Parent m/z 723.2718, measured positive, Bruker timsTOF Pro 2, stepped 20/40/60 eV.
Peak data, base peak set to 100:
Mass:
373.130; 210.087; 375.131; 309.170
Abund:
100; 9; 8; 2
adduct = [2M+Na]+
neutral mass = 350.1413
fragments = 373.130 C16H22N4NaO3S+
formula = C16H22N4O3S
rdbe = 8
groups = aniline nitrogen, sulfonamide, benzene ring
smiles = N(c1ccccc1-c1nc(CC)n[nH]1)S(=O)(=O)CC1CCCCO1
